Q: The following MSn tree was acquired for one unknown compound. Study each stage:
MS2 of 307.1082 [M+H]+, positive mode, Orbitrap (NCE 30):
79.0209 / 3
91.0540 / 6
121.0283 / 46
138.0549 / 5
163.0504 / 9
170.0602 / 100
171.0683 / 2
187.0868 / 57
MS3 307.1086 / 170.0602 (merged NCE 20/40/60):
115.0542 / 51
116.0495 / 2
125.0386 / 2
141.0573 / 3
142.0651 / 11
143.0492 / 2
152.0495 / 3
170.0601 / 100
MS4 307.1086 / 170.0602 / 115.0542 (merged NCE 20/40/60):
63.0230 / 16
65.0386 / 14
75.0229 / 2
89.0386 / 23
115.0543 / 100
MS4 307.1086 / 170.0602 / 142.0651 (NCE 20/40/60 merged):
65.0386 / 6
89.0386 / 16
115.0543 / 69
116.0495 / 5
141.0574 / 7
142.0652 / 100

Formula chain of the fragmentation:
C18H15N2O3+, minus C7H7NO2 gives C11H8NO+, minus C2HNO gives C9H7+
C18H15N2O3+, minus C7H7NO2 gives C11H8NO+, minus CO gives C10H8N+
FORMULA	C18H14N2O3
SMILES	O=C(NN=Cc1c(O)ccc2ccccc12)c1ccccc1O
NAME	HNASH
